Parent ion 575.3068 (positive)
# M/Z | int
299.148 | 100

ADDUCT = [2M+Na]+
FORMULA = C14H20N4O2
PRECURSOR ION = C28H40N8NaO4+
INSTRUMENT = Bruker timsTOF Pro 2
COLLISION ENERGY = 20 eV
CCS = 236.4
